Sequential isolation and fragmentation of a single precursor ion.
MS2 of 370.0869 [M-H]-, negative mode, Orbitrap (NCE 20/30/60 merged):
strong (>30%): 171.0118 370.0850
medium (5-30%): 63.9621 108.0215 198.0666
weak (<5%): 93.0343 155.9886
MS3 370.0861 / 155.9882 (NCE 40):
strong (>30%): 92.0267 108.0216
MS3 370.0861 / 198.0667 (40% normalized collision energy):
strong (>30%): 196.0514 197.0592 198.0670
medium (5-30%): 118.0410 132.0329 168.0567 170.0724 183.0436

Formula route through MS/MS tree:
C18H16N3O4S-, minus C7H8O3S gives C11H8N3O-
FORMULA	C18H17N3O4S
CLASS	Benzenesulfonamides
SMILES	c1cc(S(=O)(=O)Nc2cccnc2Nc2ccc(O)cc2)ccc1OC
